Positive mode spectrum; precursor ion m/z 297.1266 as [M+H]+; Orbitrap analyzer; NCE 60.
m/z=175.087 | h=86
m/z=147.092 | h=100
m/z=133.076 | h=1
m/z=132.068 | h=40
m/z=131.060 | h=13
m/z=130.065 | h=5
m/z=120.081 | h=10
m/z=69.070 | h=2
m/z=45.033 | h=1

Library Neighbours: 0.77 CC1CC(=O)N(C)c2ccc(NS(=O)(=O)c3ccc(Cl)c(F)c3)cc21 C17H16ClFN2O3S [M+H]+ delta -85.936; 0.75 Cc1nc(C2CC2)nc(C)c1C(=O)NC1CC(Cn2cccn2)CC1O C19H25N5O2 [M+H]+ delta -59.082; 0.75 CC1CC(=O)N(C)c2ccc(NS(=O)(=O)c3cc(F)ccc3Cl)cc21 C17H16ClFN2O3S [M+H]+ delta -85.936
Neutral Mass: 296.1195
Formula: C14H20N2O3S
Precursor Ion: C14H21N2O3S+
Smiles: Cc1cccc(C2=NC(C(C)C)CO2)c1NS(C)(=O)=O
